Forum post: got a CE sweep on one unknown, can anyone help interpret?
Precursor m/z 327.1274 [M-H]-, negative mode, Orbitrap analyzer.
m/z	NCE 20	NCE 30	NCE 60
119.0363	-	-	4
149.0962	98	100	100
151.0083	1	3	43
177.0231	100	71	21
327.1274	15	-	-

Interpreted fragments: 151.0083 C5H3N4S-
What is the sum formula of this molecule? C17H20N4OS
Propose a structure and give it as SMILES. Cc1ccc(C(C)C)c(OCCSc2ncnc3nc[nH]c23)c1
